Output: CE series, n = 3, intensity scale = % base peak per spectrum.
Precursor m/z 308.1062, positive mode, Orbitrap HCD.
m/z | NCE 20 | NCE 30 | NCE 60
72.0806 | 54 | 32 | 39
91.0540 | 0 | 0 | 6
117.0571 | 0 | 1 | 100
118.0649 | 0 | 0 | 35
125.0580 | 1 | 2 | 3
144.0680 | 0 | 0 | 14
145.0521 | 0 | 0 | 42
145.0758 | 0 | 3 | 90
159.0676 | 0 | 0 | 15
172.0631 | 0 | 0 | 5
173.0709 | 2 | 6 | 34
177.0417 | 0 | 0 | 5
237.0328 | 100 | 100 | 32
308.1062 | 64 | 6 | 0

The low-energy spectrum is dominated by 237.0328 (C10H9N2O3S+), the high-energy spectrum by 117.0571 (C8H7N+).
Q: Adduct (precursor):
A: [M+H]+
Q: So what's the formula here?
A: C14H17N3O3S
Q: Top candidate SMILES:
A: c1(-c2ccc(CNS(=O)(=O)N3CCCC3)cn2)ccco1
